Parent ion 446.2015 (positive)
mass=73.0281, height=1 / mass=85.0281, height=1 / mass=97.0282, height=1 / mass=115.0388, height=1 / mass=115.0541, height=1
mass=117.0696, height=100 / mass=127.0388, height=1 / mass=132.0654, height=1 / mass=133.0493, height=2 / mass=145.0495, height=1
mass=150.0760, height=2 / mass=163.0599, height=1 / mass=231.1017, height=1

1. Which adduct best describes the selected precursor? [M+NH4]+
2. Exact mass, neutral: 428.1682
3. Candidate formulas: C15H29ClN4O8 (+0.7 ppm), C20H28O10 (-1.3 ppm), C25H24N4OS (+1.4 ppm), C16H27ClF6N2O2 (+2.7 ppm), C17H28N6O3S2 (+2.9 ppm); 89 CHNOPSFCl formulas within 5 ppm
4. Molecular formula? C20H28O10
5. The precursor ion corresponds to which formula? C20H32NO10+
6. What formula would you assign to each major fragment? 117.0696 C9H9+
7. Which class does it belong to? Fatty acyl glycosides
8. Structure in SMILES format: OCC1OC(OCC2OC(OCC=Cc3ccccc3)C(O)C(O)C2O)C(O)C1O
9. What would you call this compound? Rosarin
10. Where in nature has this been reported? Rhodiola rosea, Rhodiola sachalinensis, Rhodiola crenulata, Juniperus phoenicea and 1 more
11. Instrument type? Orbitrap ID-X
12. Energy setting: 20% (normalized)
